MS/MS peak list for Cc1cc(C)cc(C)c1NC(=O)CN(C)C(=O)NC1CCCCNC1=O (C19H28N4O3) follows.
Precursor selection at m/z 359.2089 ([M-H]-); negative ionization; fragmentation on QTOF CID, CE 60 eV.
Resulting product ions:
134.098,100(C9H12N-)  144.082,13(C10H10N-)  187.126,13(C12H15N2-)  157.089,6  205.137,6(C12H17N2O-)  160.077,2(C10H10NO-)
